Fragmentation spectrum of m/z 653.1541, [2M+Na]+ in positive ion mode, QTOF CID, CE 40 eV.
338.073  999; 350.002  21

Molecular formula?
C13H12F3N3O3
